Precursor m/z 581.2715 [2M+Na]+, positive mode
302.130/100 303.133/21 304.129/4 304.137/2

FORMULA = C14H21N3OS
INSTRUMENT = Bruker timsTOF Pro 2
COLLISION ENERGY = 20 eV
CCS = 235.0
